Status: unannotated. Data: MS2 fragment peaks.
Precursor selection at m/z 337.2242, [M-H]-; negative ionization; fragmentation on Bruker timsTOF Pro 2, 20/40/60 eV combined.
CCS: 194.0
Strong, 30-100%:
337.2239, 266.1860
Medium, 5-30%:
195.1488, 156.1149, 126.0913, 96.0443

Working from [M-H]-: M = 337.2242 + 1.0073 = 338.2315 Da.
Elemental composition C17H30N4O3 (-0.9 ppm, RDBE 5), picked from 18 formulas within 10 ppm.
With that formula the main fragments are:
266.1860 C14H24N3O2-, loss of C3H5NO
195.1488 C11H19N2O-, loss of C6H10N2O2
156.1149 C7H14N3O-, loss of C10H15NO2
126.0913 C7H12NO-, loss of C10H17N3O2
96.0443 C5H6NO-, loss of C12H23N3O2
Answer: C17H30N4O3, N(CC)C(=O)NC(=O)C(C)N1CCN(C(=O)C2CCCCC2)CC1
